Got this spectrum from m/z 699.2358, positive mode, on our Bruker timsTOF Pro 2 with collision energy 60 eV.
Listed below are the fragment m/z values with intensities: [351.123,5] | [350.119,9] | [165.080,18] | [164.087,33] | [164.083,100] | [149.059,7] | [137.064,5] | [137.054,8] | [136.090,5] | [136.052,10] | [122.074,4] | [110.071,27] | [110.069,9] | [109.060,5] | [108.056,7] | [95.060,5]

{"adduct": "[2M+H]+", "formula": "C16H14F3N5O", "smiles": "Cn1cc(N2CCC(Nc3ccc(C(F)(F)F)cc3C#N)C2=O)cn1", "name": "2-{[1-(1-methyl-1H-pyrazol-4-yl)-2-oxopyrrolidin-3-yl]amino}-5-(trifluoromethyl)benzonitrile"}
